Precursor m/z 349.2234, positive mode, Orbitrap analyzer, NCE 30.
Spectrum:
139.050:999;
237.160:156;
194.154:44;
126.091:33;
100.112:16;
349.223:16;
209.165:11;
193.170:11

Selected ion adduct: [M+H]+. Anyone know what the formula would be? C18H28N4O3. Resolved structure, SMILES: COc1nn(C)cc1C(=O)N1CCC(C(=O)N2CCCC(C)C2)CC1.
